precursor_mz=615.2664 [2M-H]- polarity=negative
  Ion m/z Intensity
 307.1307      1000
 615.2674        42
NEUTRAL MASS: 308.1372
FORMULA: C15H20N2O5
RDBE: 7
INSTRUMENT: Bruker timsTOF Pro 2
COLLISION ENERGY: 20 eV
CCS: 237.2
